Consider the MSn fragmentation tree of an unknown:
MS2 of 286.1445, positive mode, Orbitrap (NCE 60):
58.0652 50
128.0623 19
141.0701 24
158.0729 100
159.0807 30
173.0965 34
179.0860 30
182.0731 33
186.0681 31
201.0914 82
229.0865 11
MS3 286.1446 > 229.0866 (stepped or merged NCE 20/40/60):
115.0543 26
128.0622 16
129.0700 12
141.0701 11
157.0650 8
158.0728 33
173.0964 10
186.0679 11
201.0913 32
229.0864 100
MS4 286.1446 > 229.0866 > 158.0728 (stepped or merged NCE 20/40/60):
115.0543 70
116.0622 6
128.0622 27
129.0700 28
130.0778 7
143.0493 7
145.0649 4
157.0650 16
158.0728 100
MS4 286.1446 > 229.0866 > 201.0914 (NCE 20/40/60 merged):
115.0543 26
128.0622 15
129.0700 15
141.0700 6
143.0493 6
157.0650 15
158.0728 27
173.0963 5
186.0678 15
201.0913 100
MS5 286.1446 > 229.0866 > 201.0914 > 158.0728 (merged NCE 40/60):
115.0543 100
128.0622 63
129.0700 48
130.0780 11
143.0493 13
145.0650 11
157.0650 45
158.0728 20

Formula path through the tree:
C17H20NO3+ -(C3H7N)-> C14H13O3+ -(C3H3O2)-> C11H10O+
C17H20NO3+ -(C3H7N)-> C14H13O3+ -(CO)-> C13H13O2+ -(C2H3O)-> C11H10O+
ADDUCT: [M+H]+
FORMULA: C17H19NO3
CLASS: Alkaloids and derivatives > Amaryllidaceae alkaloids > Galanthamine-type amaryllidaceae alkaloids
NP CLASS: Alkaloids; Tyrosine alkaloids; Amarylidaceae alkaloids
SMILES: COc1ccc2c3c1OC1CC(=O)C=CC31CCN(C)C2
NAME: Galanthaminone
